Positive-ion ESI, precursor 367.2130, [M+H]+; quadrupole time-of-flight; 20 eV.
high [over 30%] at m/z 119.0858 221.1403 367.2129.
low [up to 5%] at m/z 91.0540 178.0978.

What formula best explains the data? C21H26N4O2. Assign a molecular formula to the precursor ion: C21H27N4O2+. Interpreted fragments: 221.1403 C11H17N4O+, 119.0858 C9H11+. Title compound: 1-[4-(5-cyclopropyl-1H-pyrazole-3-carbonyl)piperazin-1-yl]-2-methyl-2-phenylpropan-1-one. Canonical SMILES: CC(C)(C(=O)N1CCN(C(=O)c2cc(C3CC3)[nH]n2)CC1)c1ccccc1.
